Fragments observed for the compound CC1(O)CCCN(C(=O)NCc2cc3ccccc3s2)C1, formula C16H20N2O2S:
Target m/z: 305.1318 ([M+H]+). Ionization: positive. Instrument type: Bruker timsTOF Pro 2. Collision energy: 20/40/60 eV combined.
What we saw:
70.0663=3% C4H8N+,81.0707=3% C6H9+,96.0453=6% C5H6NO+,96.0817=4% C6H10N+,98.0973=98% C6H12N+,103.0551=4%,124.0766=37% C7H10NO+,142.0871=15% C7H12NO2+,147.0272=100% C9H7S+,153.1031=36% C8H13N2O+,287.1224=12% C16H19N2OS+,305.1331=6% C16H21N2O2S+
